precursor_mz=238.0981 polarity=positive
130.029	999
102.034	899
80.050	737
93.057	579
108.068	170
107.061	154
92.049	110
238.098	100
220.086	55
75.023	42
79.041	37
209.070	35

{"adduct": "[M+H]+", "formula": "C14H11N3O", "precursor_ion": "C14H12N3O+", "fragments": "130.029 C8H4NO+; 108.068 C6H8N2+; 102.034 C7H4N+; 93.057 C6H7N+; 80.050 C5H6N+", "rdbe": "11", "smiles": "N#Cc1cccc(C(=O)NCc2ccncc2)c1", "instrument": "Bruker timsTOF Pro 2", "collision_energy": "40 eV", "ccs": "165.0"}
